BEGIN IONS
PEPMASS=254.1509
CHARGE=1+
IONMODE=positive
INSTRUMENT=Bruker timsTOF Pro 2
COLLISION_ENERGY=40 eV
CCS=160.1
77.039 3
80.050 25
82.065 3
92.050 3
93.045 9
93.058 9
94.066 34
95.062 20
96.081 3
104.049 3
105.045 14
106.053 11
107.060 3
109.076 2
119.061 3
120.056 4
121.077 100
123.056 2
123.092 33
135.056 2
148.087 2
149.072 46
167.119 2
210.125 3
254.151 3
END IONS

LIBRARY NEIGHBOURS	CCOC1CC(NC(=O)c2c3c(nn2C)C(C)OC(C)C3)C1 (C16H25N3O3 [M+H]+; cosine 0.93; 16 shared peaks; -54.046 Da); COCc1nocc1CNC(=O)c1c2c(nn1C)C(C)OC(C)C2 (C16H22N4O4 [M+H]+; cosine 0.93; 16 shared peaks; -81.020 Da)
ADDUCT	[M+H]+
FORMULA	C12H19N3O3
FRAGMENTS	149.072 C8H9N2O+; 123.092 C7H11N2+; 121.077 C7H9N2+; 105.045 C6H5N2+; 95.062 C5H7N2+
GROUPS	amide; alcohol; pyrazole
SMILES	CC1Cc2c(nn(C)c2C(=O)NCCO)C(C)O1
NAME	rac-(5R,7S)-N-(2-hydroxyethyl)-2,5,7-trimethyl-2H,4H,5H,7H-pyrano[3,4-c]pyrazole-3-carboxamide
